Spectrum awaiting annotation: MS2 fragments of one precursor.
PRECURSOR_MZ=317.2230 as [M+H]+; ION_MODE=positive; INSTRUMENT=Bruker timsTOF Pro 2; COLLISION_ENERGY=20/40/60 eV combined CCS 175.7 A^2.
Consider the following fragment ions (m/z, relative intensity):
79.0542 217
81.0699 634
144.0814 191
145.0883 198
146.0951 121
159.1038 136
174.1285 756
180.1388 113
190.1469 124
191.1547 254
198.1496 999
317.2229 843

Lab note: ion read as [M+H]+, so M = 317.2230 - 1.0073 = 316.2157 Da.
A 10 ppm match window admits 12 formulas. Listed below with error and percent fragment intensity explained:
C12H28N8S -0.1 ppm, 60%
C16H29FN2O3 -1.6 ppm, 52%
C19H28N2O2 +2.0 ppm, 97%
Since C19H28N2O2 explains more fragment intensity than any rival, it was chosen (+2.0 ppm, RDBE 7).
Product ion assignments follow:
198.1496 C11H20NO2+, loss of C8H9N
191.1547 C12H19N2+, loss of C7H10O2
174.1285 C12H16N+, loss of C7H13NO2
81.0699 C6H9+, loss of C13H20N2O2
79.0542 C6H7+, loss of C13H22N2O2
Matched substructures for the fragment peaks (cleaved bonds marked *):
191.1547 *N1Cc2ccccc2N(C)CC1CC
174.1285 *Cc1ccccc1N(C)CC(*)CC
81.0699 *C1CCC(*)CC1
The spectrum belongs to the C19H28N2O2 compound CCC1CN(C)c2ccccc2CN1C(=O)C1CCC(O)CC1.
